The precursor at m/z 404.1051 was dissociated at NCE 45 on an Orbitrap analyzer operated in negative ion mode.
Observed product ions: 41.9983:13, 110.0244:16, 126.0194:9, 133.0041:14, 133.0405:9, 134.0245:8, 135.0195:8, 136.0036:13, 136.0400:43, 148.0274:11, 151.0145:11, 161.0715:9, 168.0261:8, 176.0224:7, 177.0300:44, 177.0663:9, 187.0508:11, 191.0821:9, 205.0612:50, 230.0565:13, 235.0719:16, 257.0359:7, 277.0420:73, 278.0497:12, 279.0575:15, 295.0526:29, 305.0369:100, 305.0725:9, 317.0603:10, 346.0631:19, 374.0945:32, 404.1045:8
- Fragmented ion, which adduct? [M-H]-
- Formula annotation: C19H17F2N3O5
- Elucidated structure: CC1COC2Cn3cc(C(=O)NCc4ccc(F)cc4F)c(=O)c(O)c3C(=O)N12
- Best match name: Cabotegravir
